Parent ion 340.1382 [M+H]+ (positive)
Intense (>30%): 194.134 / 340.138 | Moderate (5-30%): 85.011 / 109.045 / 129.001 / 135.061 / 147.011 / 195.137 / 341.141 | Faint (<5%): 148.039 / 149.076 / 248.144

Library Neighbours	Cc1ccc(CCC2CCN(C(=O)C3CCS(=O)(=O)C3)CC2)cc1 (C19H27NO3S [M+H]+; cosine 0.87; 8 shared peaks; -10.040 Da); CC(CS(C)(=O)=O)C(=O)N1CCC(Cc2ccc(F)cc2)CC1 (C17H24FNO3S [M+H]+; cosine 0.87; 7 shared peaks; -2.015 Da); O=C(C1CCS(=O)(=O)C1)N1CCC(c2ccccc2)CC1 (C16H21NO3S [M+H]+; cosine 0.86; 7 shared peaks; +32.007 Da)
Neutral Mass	339.1304
Candidate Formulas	C17H22FNO3S (+1.4 ppm), C20H21NO2S (+4.8 ppm), C16H25Cl2F2N (-6.7 ppm), C17H19F2NO4 (+8.0 ppm), C14H26FNO3S2 (-8.5 ppm); 51 CHNOPSFCl formulas within 10 ppm
Formula	C17H22FNO3S
Groups	amide, sulfone, benzene ring, piperidine, aryl fluoride
Name	3-{4-[(3-fluorophenyl)methyl]piperidine-1-carbonyl}-1lambda6-thiolane-1,1-dione
Smiles	O=C(C1CCS(=O)(=O)C1)N1CCC(Cc2cccc(F)c2)CC1
Instrument	Bruker timsTOF Pro 2
Collision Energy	20/40/60 eV combined
Ccs	183.2
